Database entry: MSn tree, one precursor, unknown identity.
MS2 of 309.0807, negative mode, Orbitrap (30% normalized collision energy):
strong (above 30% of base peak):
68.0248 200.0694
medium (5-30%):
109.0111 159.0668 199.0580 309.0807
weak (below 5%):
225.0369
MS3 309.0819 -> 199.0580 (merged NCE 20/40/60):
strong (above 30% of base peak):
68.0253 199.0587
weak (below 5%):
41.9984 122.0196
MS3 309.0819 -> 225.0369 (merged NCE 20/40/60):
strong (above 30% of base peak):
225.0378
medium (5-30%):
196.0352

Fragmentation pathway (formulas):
C16H13N4OS- -(C3H2N4O)-> C13H11S-
C16H13N4OS- -(C2H4N4)-> C14H9OS-
1. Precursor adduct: [M-H]-
2. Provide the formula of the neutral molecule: C16H14N4OS
3. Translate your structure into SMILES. C(Sc1ccccc1)(C(=O)Nn1cnnc1)c1ccccc1
